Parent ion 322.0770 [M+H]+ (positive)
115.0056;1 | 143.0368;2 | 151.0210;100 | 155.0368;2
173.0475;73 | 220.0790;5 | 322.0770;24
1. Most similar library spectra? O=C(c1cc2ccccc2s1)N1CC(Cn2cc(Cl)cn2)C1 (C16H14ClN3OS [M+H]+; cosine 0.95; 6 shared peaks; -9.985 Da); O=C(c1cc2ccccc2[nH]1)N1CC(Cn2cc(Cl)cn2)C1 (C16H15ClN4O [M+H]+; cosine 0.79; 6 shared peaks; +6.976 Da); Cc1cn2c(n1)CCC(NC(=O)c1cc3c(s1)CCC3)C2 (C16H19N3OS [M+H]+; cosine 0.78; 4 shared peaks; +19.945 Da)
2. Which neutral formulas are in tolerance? C9H17F2NO7S (+1.1 ppm), C14H16N3O2PS (-1.1 ppm), C15H16ClN3OS (-1.7 ppm); 34 CHNOPSFCl formulas within 5 ppm
3. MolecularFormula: C15H16ClN3OS
4. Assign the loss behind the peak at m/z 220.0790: C3H3ClN2
5. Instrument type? Orbitrap ID-X
6. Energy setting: NCE 30
